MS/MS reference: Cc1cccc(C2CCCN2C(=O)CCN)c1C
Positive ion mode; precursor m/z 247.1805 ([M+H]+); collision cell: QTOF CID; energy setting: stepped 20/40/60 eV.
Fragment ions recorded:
+++ >30%: 129.0704 / 159.1172 / 247.1811. ++ 5-30%: 91.0548 / 105.0703 / 115.0547 / 117.0704 / 119.0861 / 128.0623 / 131.0859 / 143.0862 / 144.0939 / 176.1438 / 218.1547 / 230.1543. + <5%: 157.1013.
